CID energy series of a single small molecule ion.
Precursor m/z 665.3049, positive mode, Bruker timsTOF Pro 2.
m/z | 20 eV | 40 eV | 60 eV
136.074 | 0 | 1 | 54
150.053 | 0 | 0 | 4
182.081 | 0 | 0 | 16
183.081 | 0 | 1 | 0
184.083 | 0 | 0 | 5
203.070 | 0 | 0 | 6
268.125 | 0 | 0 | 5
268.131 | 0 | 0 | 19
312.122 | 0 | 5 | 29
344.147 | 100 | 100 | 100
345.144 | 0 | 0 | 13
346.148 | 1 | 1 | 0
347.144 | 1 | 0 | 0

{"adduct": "[2M+Na]+", "fragments": "344.147 C17H23NNaO5+; 268.131 C15H19NNaO2+; 182.081 C9H12NO3+; 136.074 C6H11NNaO+", "formula": "C17H23NO5", "smiles": "COCC1(C(=O)O)CCCN1C(=O)CCc1ccccc1OC", "name": "2-(methoxymethyl)-1-[3-(2-methoxyphenyl)propanoyl]pyrrolidine-2-carboxylic acid"}
